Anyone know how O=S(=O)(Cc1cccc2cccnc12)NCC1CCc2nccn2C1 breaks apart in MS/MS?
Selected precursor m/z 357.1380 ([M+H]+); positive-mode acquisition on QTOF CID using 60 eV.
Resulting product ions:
82.052 ... 13 = C4H6N2+
95.060 ... 23 = C5H7N2+
96.068 ... 15 = C5H8N2+
115.054 ... 11
116.051 ... 6 = C8H6N+
121.076 ... 47 = C7H9N2+
141.058 ... 10 = C10H7N+
142.065 ... 100 = C10H8N+
